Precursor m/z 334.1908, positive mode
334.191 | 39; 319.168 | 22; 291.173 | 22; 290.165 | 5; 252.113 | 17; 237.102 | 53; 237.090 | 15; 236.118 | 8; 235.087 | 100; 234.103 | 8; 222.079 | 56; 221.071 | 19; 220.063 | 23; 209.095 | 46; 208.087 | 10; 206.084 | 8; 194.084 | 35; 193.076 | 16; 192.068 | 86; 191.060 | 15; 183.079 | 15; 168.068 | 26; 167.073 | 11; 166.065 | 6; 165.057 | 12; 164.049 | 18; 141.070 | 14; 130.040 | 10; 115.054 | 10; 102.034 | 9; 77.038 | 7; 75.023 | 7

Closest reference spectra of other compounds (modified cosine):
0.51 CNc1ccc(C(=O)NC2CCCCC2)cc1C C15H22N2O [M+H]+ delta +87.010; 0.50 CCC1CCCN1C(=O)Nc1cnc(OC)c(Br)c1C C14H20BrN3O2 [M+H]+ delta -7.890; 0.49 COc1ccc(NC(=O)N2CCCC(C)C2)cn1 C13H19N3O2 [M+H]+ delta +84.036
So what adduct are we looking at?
[M+H]+
Which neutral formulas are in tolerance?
C13H27N5O3S (+0.2 ppm), C21H23N3O (-1.8 ppm), C13H25ClFN7 (-2.6 ppm), C10H25F2N5O5 (+3.4 ppm); 11 CHNOPSFCl formulas within 5 ppm
What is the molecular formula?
C21H23N3O
Functional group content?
methoxy; benzene ring; piperidine; pyrimidine
What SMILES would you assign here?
COc1ccc(-c2nc(N3CCCC(C)C3)c3ccccc3n2)cc1
What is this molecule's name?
2-(4-methoxyphenyl)-4-(3-methylpiperidin-1-yl)quinazoline
Which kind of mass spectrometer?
Orbitrap ID-X, MSn scans merged into one pseudo-MS2
Collision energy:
merged NCE 20/40/60
